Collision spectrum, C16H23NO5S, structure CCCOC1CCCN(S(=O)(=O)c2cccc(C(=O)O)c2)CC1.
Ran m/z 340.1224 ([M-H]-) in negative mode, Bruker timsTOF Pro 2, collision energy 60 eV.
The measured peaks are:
|Peak m/z|rel. int.|label|
|:-:|:-:|:-:|
|63.9633|1.00|O2S-|
|64.9707|0.51|HO2S-|
|220.1011|0.10|C9H18NO3S-|
|156.0121|0.08|C6H6NO2S-|
|141.0008|0.08|C6H5O2S-|
|77.0402|0.03|C6H5-|
